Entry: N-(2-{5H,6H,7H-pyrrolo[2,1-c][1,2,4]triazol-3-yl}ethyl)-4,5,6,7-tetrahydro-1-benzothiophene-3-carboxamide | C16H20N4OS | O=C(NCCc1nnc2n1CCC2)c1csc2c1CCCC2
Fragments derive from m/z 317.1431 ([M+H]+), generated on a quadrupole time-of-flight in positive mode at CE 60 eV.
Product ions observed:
77.040	91
79.055	25
91.055	112
93.071	41
97.011	390
103.055	304
108.057	195
109.011	53
122.019	55
135.027	170
136.088	880
137.006	30
137.043	540
165.038	999
CCS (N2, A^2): 181.3
